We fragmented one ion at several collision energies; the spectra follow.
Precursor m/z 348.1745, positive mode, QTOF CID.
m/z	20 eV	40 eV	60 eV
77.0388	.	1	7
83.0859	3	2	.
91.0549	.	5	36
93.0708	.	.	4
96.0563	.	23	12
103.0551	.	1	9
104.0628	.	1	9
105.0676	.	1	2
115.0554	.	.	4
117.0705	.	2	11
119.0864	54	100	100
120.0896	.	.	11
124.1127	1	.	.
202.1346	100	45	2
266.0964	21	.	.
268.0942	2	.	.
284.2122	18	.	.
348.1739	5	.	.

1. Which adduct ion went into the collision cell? [M+H]+
2. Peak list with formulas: 266.0964 C12H16N3O2S+, 119.0864 C9H11+, 117.0705 C9H9+, 96.0563 C4H6N3+, 91.0549 C7H7+
3. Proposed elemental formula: C18H25N3O2S
4. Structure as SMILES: Cc1cc(C)cc(CS(=O)(=O)c2nnc(C)n2C2CCCCC2)c1
